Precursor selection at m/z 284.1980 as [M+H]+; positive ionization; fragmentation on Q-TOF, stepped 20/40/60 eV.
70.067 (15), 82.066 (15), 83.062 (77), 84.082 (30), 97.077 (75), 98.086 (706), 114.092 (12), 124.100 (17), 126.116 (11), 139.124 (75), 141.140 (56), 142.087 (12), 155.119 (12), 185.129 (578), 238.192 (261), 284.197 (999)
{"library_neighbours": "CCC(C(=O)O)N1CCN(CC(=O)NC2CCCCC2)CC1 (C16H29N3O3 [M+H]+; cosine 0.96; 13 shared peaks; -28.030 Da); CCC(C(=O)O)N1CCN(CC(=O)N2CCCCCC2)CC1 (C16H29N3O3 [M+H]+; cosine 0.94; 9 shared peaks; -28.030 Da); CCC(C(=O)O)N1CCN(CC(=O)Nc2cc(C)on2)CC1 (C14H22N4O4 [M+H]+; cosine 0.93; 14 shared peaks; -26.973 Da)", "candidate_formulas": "C14H25N3O3 (+4.0 ppm), C12H22FN7 (-4.8 ppm), C14H25F4N (-5.6 ppm); 8 CHNOPSFCl formulas within 10 ppm", "formula": "C14H25N3O3", "fragments": "238.192 C13H24N3O+, 185.129 C9H17N2O2+, 98.086 C5H10N2+", "groups": "carboxylic acid, amide, tertiary amine, piperazine, pyrrolidine", "smiles": "C(CC)(C(=O)O)N1CCN(CC(=O)N2CCCC2)CC1"}
